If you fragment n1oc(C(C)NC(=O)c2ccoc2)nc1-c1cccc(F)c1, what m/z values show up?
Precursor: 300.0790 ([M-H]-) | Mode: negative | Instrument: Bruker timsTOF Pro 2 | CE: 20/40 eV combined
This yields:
108.0474 13
109.0315 7
110.0249 52 C5H4NO2-
136.0401 20 C7H6NO2-
136.0433 5
152.0327 4
179.0445 100
179.0487 28
Ion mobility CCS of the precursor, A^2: 174.0
